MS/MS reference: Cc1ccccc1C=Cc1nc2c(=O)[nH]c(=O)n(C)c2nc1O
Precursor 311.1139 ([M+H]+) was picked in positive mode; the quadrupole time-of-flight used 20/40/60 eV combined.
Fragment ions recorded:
311.114, 100 [C16H15N4O3+]; 240.114, 13; 144.081, 10; 129.070, 7; 283.120, 6 [C15H15N4O2+];
211.087, 5; 117.071, 4 [C9H9+]; 128.063, 4; 127.055, 4; 212.119, 4;
156.082, 3; 225.090, 3; 115.055, 3 [C9H7+]; 154.066, 3; 224.082, 2
CCS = 176.3
